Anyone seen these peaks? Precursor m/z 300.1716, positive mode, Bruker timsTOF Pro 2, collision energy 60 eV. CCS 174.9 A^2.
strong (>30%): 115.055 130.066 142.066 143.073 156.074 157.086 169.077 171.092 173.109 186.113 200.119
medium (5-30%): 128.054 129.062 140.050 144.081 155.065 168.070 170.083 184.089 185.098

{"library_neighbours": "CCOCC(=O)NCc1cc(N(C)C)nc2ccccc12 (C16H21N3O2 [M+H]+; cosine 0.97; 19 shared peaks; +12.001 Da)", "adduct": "[M+H]+", "neutral_mass": "299.1634", "formula": "C17H21N3O2", "groups": "amide; benzene ring; pyridine", "smiles": "CN(C)c1cc(CNC(=O)C2CCCO2)c2ccccc2n1"}
